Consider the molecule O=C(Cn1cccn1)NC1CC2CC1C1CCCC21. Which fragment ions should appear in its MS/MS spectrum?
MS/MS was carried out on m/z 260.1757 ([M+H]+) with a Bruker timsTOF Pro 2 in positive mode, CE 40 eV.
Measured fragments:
large [above 30% of base peak]: m/z 93.071 [C7H9+]	135.118 [C10H15+]	79.055 [C6H7+]	67.055 [C5H7+]	107.086 [C8H11+]	81.045 [C4H5N2+]	91.055 [C7H7+]
medium [5-30%]: m/z 77.039 [C6H5+]	126.067 [C5H8N3O+]	81.070 [C6H9+]	105.070 [C8H9+]
small [below 5%]: m/z 109.041 [C5H5N2O+]
CCS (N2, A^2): 167.0
